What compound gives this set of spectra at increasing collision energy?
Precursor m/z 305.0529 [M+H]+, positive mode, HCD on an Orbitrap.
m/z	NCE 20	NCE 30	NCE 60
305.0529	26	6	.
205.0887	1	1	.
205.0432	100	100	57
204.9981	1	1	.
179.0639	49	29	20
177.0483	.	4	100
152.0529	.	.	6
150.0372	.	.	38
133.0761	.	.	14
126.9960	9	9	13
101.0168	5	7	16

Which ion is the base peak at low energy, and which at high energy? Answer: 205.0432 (C10H9N2OS+) and 177.0483 (C9H9N2S+), respectively.
- What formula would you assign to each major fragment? 205.0432 C10H9N2OS+, 179.0639 C9H11N2S+, 177.0483 C9H9N2S+, 126.9960 C4H3N2OS+, 101.0168 C3H5N2S+
- Empirical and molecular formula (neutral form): C13H12N4OS2
- Give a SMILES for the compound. Cc1cc(C)c2c(N)c(C(=O)Nc3nccs3)sc2n1
